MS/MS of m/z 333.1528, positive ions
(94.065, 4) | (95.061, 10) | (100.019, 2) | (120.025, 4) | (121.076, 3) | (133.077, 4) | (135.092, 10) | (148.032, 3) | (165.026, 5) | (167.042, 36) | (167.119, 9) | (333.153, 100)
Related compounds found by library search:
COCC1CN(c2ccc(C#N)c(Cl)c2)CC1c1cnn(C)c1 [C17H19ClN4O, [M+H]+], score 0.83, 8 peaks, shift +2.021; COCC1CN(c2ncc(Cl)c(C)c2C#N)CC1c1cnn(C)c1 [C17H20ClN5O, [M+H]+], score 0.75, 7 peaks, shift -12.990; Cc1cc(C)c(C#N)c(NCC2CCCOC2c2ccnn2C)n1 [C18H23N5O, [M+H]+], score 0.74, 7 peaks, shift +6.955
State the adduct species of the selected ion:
[M+H]+
Possible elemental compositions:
C17H18F2N4O (+2.0 ppm), C9H25FN6O2S2 (-2.8 ppm), C14H24F4O2S (+6.7 ppm); 51 CHNOPSFCl formulas within 10 ppm
Elemental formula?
C17H18F2N4O
Precursor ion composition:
C17H19F2N4O+
Resolved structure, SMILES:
COCC1CN(c2c(F)cc(C#N)cc2F)CC1c1cnn(C)c1
Which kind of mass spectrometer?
Bruker timsTOF Pro 2
Which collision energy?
stepped 20/40/60 eV
Collision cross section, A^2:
184.6
